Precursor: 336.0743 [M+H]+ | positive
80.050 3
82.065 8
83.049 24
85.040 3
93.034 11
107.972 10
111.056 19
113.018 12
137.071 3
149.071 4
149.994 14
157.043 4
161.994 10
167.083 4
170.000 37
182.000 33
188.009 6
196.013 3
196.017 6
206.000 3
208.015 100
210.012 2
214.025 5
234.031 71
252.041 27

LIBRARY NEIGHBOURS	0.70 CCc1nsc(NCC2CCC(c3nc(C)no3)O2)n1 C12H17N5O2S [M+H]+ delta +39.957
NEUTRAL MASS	335.0664
FORMULA	C11H12F3N5O2S
FRAGMENTS	252.041 C8H9F3N3OS+; 234.031 C8H7F3N3S+; 208.015 C6H5F3N3S+; 182.000 C4H3F3N3S+; 170.000 C3H3F3N3S+
GROUPS	trifluoromethyl
SMILES	FC(F)(F)c1nsc(NCC2CCC(c3nc(C)no3)O2)n1
INSTRUMENT	Bruker timsTOF Pro 2
COLLISION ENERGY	40 eV
CCS	162.1
